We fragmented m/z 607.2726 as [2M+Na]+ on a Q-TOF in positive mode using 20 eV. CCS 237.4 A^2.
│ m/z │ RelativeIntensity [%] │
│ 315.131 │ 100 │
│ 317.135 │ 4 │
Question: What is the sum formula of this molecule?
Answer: C15H20N2O4
Question: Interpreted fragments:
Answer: 315.131 C15H20N2NaO4+
